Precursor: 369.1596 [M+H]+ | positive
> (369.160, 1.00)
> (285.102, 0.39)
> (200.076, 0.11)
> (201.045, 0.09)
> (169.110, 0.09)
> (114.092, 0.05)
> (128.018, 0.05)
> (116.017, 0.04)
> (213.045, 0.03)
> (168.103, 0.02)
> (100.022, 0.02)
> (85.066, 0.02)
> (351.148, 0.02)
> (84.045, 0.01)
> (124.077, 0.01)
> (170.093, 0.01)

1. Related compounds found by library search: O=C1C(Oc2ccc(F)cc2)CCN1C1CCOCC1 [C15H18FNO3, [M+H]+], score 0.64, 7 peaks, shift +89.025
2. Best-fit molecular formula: C16H24N4O4S
3. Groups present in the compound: lactam; thioether
4. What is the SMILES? O=C1C(Sc2n[nH]c(=O)n2CC2CCCO2)CCN1C1CCOCC1
5. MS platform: Bruker timsTOF Pro 2
6. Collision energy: stepped 20/40/60 eV
7. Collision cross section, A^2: 189.2
